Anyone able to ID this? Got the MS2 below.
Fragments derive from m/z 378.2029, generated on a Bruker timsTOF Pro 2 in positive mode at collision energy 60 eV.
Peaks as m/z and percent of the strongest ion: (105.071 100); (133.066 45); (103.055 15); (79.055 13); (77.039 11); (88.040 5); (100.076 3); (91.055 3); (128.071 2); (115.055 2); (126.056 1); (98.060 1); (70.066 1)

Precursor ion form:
[M+H]+
What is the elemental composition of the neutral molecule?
C19H27N3O5
Total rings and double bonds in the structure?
8
Proposed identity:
N-(3,4-dihydro-2H-1-benzopyran-4-yl)-2-{[2-(ethoxymethyl)morpholine-4-carbonyl]amino}acetamide
Canonical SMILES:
CCOCC1CN(C(=O)NCC(=O)NC2CCOc3ccccc32)CCO1
